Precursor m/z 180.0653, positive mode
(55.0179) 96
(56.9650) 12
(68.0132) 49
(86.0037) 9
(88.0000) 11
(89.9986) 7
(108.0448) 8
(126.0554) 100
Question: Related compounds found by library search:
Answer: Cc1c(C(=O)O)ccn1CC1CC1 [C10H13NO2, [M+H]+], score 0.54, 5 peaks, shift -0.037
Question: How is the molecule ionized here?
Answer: [M+H-H2O]+
Question: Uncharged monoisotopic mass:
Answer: 197.0688
Question: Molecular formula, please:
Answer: C9H11NO4
Question: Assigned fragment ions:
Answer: 126.0554 C6H8NO2+, 108.0448 C6H6NO+, 55.0179 C3H3O+
Question: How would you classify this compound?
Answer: Pyridines and derivatives
Question: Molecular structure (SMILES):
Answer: Cc1cc(O)cc(=O)n1CCC(=O)O
Question: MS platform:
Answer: Orbitrap ID-X
Question: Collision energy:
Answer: NCE 60
